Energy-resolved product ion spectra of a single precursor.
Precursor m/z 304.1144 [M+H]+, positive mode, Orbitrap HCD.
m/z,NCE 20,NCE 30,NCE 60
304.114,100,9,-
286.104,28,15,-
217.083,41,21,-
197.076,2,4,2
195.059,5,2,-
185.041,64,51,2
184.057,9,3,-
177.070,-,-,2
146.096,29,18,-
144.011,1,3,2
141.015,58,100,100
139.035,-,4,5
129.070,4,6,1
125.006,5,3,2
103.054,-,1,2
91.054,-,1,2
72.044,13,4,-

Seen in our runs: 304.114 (C17H16F2NO2+) tops the low-energy scan, 141.015 (C7H3F2O+) tops the high-energy scan.
Question: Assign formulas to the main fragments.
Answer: 286.104 C17H14F2NO+; 185.041 C9H7F2O2+; 146.096 C10H12N+; 141.015 C7H3F2O+; 72.044 C3H6NO+
Question: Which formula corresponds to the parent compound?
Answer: C17H15F2NO2
Question: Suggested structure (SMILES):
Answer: O=C(c1c(F)cccc1F)N1CCOC(c2ccccc2)C1
